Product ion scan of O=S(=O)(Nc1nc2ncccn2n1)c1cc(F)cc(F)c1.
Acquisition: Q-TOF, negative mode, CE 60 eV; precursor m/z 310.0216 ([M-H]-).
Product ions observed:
m/e                   Relative intensity    Ion
=================================================================
73.008                183                   C6H-
89.003                56
92.025                155
93.014                1000                  C6H2F-
105.033               39
113.021               997                   C6H3F2-
119.037               47                    C5H3N4-
129.016               68
134.047               143                   C5H4N5-
153.027               90
176.983               24                    C6H3F2O2S-
216.988               26
